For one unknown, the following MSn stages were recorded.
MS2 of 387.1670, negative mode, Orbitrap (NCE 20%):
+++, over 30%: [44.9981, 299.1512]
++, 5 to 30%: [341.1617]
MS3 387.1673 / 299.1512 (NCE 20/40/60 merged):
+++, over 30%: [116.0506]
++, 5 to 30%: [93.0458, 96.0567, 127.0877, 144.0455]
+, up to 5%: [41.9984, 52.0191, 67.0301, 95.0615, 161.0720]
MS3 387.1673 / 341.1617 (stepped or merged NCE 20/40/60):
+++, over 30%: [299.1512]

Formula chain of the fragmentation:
C19H23N4O5-, minus C3H4O3 gives C16H19N4O2-
C19H23N4O5-, minus CH2O2 gives C18H21N4O3-
1. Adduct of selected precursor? [M+HCOO]-
2. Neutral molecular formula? C18H22N4O3
3. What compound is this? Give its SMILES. C(Cn1cc(CNC(=O)C2Cc3ccccc3N2C(C)=O)cn1)OC
